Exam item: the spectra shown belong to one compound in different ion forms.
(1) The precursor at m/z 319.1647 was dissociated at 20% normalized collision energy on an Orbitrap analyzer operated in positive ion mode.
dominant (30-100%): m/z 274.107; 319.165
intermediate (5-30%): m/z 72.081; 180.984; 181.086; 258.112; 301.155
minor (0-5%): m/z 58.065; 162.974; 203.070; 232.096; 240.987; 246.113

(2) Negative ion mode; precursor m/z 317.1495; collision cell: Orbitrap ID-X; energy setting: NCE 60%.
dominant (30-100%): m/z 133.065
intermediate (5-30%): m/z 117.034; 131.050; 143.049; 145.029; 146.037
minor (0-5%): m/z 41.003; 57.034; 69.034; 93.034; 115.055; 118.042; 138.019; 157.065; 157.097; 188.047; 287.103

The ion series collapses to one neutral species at 318.1574 from 319.1647 as [M+H]+, 318.1568 from 317.1495 as [M-H]-.
State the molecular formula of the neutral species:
C17H22N2O4
Top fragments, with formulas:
from the [M-H]- precursor, 146.037 C9H6O2-, 145.029 C9H5O2-, 133.065 C9H9O-, 131.050 C9H7O-, 117.034 C8H5O-
Structure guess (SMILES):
COc1ccccc1C1C(C(C)=O)=C(O)C(=O)N1CCN(C)C
